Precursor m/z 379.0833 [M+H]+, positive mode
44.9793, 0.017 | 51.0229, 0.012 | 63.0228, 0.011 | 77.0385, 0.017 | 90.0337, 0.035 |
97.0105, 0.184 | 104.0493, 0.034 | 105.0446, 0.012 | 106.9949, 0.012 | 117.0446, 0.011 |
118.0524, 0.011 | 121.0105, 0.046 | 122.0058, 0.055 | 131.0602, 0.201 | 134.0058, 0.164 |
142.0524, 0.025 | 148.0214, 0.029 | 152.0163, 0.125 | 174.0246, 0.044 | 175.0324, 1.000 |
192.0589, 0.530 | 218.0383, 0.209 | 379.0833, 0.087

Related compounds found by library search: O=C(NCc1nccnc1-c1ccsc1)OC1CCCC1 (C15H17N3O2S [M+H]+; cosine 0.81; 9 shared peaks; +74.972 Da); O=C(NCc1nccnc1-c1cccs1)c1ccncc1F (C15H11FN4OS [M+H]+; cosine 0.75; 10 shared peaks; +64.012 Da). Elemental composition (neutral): C17H13F3N4OS. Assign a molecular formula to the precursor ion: C17H14F3N4OS+. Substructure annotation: urea; benzene ring; thiophene; trifluoromethyl. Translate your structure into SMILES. O=C(NCc1nccnc1-c1ccsc1)Nc1ccc(C(F)(F)F)cc1. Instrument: Orbitrap ID-X, MSn scans merged into one pseudo-MS2. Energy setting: NCE 15/20/40/60 merged.
